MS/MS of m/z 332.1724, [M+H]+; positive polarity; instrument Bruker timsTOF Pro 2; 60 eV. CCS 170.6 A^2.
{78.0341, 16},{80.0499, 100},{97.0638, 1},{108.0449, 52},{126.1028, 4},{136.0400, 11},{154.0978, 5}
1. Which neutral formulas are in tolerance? C11H24F3N5OS (-0.7 ppm), C10H27Cl2N7O (-0.9 ppm), C16H21N5O3 (+2.1 ppm), C12H25F3N3O2P (+4.5 ppm); 35 CHNOPSFCl formulas within 10 ppm
2. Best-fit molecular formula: C16H21N5O3
3. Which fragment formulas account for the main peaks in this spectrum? 154.0978 C7H12N3O+; 136.0400 C7H6NO2+; 108.0449 C6H6NO+; 80.0499 C5H6N+; 78.0341 C5H4N+
4. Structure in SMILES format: c1cccn(CC(=O)N2CCOC(c3nc(CCC)n[nH]3)C2)c1=O
5. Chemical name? 1-{2-oxo-2-[2-(3-propyl-1H-1,2,4-triazol-5-yl)morpholin-4-yl]ethyl}-1,2-dihydropyridin-2-one
